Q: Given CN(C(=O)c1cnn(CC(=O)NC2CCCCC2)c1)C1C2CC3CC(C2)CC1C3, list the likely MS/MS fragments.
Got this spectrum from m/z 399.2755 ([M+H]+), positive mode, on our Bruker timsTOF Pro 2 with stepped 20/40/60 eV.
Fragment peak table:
79.0549 4
93.0706 7
107.0863 5
135.1177 34
138.0670 6
152.0465 2
183.0886 19
234.1247 4
247.1564 12
265.1663 25
399.2766 100
CCS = 206.5
